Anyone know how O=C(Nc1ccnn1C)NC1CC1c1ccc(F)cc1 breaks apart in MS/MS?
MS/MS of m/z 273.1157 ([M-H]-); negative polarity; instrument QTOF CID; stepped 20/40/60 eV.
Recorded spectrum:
#m/z	I(rel)	annotation
81.034	22
95.031	5	C6H4F-
96.057	100	C4H6N3-
148.057	9	C9H7FN-
150.072	6	C9H9FN-
176.052	5	C10H7FNO-
273.117	4	C14H14FN4O-
